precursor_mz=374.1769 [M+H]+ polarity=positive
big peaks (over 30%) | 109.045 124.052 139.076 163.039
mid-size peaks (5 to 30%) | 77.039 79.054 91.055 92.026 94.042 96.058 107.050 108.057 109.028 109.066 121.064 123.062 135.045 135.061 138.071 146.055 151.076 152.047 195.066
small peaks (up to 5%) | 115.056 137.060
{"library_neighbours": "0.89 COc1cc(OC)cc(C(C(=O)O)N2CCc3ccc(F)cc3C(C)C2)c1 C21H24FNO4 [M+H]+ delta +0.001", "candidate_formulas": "C21H24FNO4 (+1.8 ppm), C11H22F3N7O4 (+2.9 ppm), C16H25ClFN5O2 (+4.1 ppm), C17H20FN7O2 (+9.0 ppm); 68 CHNOPSFCl formulas within 10 ppm", "formula": "C21H24FNO4", "fragments": "163.039 C9H7O3+, 139.076 C8H11O2+, 135.061 C9H8F+, 124.052 C7H8O2+, 109.045 C7H6F+, 108.057 C7H8O+, 94.042 C6H6O+, 77.039 C6H5+", "smiles": "COc1cc(OC)cc(C(C(=O)O)N2CC(c3ccc(F)cc3)CC2C)c1", "instrument": "Bruker timsTOF Pro 2", "collision_energy": "60 eV", "ccs": "192.0"}
